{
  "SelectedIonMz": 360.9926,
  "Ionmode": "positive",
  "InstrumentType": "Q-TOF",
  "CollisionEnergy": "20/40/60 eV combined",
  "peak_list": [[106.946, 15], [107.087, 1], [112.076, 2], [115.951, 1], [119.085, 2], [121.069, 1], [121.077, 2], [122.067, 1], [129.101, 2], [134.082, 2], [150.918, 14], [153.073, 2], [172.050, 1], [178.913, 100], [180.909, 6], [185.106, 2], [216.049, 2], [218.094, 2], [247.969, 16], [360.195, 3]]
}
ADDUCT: [M+H]+
FORMULA: C12H10Cl2N4O3S
NAME: 5-[1-(2,5-dichlorothiophene-3-carbonyl)pyrrolidin-2-yl]-1,2,4-oxadiazole-3-carboxamide
SMILES: C(N)(=O)c1noc(C2CCCN2C(=O)c2cc(Cl)sc2Cl)n1
